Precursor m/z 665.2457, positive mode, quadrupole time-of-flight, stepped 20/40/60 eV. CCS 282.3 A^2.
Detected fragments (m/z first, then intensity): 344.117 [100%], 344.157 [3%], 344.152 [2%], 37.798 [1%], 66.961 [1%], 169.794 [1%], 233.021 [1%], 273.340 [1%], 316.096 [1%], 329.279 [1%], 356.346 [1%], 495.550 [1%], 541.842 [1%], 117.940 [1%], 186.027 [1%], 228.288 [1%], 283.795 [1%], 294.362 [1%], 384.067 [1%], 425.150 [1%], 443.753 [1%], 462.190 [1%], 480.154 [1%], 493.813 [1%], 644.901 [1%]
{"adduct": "[2M+Na]+", "neutral_mass": "321.1277", "precursor_ion": "C38H32F2N6NaO2+", "fragments": "344.117 C19H16FN3NaO+", "formula": "C19H16FN3O", "rdbe": "13", "groups": "amide, benzene ring, pyrazole, aryl fluoride", "smiles": "O=C(Nc1c[nH]nc1-c1ccccc1F)c1ccc2c(c1)CCC2"}
